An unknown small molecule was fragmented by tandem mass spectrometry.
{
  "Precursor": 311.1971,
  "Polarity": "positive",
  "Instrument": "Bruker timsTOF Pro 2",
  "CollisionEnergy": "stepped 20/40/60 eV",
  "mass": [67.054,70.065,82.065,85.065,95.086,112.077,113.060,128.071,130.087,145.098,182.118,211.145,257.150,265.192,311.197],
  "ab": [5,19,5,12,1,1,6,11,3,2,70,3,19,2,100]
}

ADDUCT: [M+H]+
FORMULA: C16H26N2O4
RDBE: 5
SMILES: O=C(O)CN(CC1CC1)C1CC(NC(=O)C2CCCOC2)C1
